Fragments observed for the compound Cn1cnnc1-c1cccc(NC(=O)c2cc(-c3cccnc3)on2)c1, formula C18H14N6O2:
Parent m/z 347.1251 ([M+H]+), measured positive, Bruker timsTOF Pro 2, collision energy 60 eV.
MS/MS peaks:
mz,intensity
90.035,332
118.029,182
146.072,217
147.080,222
159.054,192
160.051,333
174.091,146
201.078,999
